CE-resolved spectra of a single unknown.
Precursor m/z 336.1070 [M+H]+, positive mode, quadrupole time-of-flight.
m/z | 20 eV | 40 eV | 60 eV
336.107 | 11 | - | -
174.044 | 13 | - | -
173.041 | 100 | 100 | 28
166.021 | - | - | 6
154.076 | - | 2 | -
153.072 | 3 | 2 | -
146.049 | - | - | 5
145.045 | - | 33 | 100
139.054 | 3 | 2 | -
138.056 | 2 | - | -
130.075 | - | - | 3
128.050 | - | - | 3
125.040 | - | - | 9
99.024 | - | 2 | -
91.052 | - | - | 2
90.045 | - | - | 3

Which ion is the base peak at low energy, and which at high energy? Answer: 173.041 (C11H6FO+) and 145.045 (C10H6F+), respectively.
1. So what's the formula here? C17H18FNO3S
2. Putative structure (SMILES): CS(=O)(=O)C1CCCN(C(=O)c2ccc(F)c3ccccc23)C1
